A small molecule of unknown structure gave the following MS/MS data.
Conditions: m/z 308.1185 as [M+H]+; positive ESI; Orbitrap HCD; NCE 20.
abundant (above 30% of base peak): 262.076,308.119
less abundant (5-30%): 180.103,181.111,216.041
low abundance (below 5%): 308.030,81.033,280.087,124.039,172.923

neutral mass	307.1103
precursor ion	C13H18N5O2S+
fragments	262.076 C11H12N5OS+
neutral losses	C2H6O (ethanol) to 262.076
formula	C13H17N5O2S
rdbe	8
groups	ester; thioether; pyrazole; pyrimidine
smiles	CCOC(=O)c1cnc(SC)nc1Nc1cc(C)nn1C
